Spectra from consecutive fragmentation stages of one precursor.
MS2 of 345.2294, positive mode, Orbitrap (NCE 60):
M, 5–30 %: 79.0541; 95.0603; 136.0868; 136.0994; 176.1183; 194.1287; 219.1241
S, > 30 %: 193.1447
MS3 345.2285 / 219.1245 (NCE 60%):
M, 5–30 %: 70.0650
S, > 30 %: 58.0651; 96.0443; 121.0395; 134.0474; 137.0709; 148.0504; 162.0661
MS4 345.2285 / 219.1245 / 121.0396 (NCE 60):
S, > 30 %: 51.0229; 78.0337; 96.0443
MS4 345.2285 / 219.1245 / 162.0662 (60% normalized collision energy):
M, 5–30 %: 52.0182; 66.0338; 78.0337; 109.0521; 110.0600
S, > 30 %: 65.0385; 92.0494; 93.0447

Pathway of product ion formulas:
C19H29N4O2+, minus C8H14O gives C11H15N4O+, minus C5H10N2 gives C6H5N2O+
C19H29N4O2+, minus C8H14O gives C11H15N4O+, minus C3H7N gives C8H8N3O+
Q: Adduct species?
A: [M+H]+
Q: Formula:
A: C19H28N4O2
Q: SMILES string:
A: C1CC(C2CC2C(=O)Nc2cc(N3CCN(C)CC3)ccn2)CCO1
Q: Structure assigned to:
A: rac-(1R,2S)-N-[4-(4-methylpiperazin-1-yl)pyridin-2-yl]-2-(oxan-4-yl)cyclopropane-1-carboxamide
